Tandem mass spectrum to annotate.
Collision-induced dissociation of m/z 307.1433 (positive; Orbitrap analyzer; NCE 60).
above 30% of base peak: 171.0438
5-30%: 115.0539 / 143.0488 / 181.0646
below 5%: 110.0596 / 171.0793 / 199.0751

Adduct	[M+H]+
Formula	C19H18N2O2
Smiles	CCOc1ccc2ccccc2c1C(=O)Nc1cc(C)ccn1
